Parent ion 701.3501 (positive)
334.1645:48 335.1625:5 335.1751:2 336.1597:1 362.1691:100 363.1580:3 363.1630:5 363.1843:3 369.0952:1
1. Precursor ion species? [2M+Na]+
2. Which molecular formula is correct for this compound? C17H21N7O
3. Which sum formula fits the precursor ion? C34H42N14NaO2+
4. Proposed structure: Cc1ccc(-c2nnn(C(C)C(=O)Nc3c(C)nn(C)c3C)n2)cc1
5. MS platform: Bruker timsTOF Pro 2
6. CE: 20/40 eV combined
7. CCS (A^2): 269.6
